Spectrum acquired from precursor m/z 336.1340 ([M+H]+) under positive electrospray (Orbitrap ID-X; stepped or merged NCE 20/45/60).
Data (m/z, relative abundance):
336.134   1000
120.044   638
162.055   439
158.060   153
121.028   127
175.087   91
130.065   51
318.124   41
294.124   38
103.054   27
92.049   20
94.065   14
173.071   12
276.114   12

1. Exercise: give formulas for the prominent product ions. 162.055 C9H8NO2+, 158.060 C10H8NO+, 120.044 C7H6NO+
2. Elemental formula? C19H17N3O3
3. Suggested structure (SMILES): CC(=O)Nc1ccc(C(=O)NCc2cncc(-c3ccco3)c2)cc1
